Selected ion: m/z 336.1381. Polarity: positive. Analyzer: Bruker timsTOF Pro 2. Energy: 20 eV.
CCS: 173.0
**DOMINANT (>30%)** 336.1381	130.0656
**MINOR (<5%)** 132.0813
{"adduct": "[M+H]+", "candidate_formulas": "C24H17NO (-0.6 ppm), C16H21N3O3S (+1.4 ppm), C14H23FNO5P (+3.1 ppm), C17H22NO4P (+6.5 ppm); 57 CHNOPSFCl formulas within 10 ppm", "formula": "C16H21N3O3S", "precursor_ion": "C16H22N3O3S+", "groups": "amide, sulfonamide, benzene ring, indole, piperazine", "smiles": "CCS(=O)(=O)N1CCN(C(=O)Cn2ccc3ccccc32)CC1", "name": "1-[4-(ethanesulfonyl)piperazin-1-yl]-2-(1H-indol-1-yl)ethan-1-one"}
